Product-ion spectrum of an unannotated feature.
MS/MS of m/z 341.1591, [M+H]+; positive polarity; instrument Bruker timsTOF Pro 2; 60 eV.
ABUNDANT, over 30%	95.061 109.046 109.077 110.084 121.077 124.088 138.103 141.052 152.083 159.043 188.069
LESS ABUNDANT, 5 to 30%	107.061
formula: C16H19F3N4O
smiles: Cc1ccc(C(F)(F)F)cc1NCC(=O)Nc1c(C)nn(C)c1C
name: 2-{[2-methyl-5-(trifluoromethyl)phenyl]amino}-N-(1,3,5-trimethyl-1H-pyrazol-4-yl)acetamide
